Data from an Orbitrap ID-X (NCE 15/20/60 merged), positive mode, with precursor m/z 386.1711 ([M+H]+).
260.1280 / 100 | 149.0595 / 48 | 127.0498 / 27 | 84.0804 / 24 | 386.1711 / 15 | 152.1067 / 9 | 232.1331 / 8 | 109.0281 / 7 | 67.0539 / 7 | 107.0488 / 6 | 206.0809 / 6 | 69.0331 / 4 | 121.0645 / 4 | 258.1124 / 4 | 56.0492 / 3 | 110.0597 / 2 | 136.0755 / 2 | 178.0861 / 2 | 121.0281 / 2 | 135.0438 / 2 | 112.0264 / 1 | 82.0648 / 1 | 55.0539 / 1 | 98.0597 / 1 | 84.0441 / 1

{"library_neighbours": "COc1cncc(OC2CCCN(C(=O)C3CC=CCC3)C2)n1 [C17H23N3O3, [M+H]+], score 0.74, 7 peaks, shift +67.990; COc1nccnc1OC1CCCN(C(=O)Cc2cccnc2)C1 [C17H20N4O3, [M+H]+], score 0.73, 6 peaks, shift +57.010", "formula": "C20H23N3O5", "smiles": "COc1cnc(OC2CCN(C(=O)C3Oc4ccccc4OC3C)CC2)nc1"}
